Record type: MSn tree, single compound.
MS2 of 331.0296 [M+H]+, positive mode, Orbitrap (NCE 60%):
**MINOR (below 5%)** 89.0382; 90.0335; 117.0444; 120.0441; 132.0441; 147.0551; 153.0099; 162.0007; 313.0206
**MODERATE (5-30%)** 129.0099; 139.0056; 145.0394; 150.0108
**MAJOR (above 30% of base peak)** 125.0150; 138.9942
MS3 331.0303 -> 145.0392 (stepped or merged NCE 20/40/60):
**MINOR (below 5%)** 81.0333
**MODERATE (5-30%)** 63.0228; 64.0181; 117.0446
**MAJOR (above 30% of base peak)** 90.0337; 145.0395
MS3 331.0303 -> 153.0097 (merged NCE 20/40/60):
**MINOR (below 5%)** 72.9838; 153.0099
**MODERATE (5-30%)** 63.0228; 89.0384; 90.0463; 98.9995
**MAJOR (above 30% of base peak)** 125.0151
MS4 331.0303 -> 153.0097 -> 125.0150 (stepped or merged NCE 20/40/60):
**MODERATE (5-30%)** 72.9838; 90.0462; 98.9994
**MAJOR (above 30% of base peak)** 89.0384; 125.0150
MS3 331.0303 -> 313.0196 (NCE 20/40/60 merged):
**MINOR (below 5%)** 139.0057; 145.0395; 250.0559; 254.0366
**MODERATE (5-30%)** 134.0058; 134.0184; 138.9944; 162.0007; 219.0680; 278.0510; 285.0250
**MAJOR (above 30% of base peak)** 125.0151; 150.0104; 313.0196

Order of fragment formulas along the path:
C16H12ClN2O2S+ -(C8H7ClOS)-> C8H5N2O+
C16H12ClN2O2S+ -(C8H6N2OS)-> C8H6ClO+ -(CO)-> C7H6Cl+
C16H12ClN2O2S+ -(H2O)-> C16H10ClN2OS+
1. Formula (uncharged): C16H11ClN2O2S
2. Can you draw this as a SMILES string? O=C(CSc1nc(=O)c2ccccc2[nH]1)c1ccc(Cl)cc1
